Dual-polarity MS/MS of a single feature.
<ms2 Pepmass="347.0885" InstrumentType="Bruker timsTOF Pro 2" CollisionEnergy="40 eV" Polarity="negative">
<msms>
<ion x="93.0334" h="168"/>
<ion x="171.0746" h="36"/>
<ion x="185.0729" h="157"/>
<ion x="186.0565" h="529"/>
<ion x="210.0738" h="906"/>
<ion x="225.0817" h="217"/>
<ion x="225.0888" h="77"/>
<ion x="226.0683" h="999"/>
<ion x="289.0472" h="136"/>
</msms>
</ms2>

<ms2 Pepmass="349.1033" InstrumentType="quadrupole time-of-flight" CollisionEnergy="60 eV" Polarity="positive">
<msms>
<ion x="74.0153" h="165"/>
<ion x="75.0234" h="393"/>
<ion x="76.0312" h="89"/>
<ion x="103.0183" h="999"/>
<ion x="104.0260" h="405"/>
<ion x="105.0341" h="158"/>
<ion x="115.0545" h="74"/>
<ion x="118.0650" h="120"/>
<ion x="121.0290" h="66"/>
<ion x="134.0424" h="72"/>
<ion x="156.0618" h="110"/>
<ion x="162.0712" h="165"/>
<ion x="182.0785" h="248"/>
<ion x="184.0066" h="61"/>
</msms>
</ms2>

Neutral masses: 348.0958 from 347.0885 as [M-H]-, 348.0960 from 349.1033 as [M+H]+.
1. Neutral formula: C14H18F2N2O4S
2. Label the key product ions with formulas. from the [M-H]- precursor, 289.0472 C11H11F2N2O3S-; 210.0738 C11H10F2NO-
3. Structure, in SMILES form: OCC(C)NS(=O)(=O)c1ccc(C(=O)N2CC(F)C(F)C2)cc1
